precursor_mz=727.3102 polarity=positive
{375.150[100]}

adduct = [2M+Na]+
formula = C18H22F2N2O3
instrument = Bruker timsTOF Pro 2
collision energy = 60 eV
ccs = 269.5
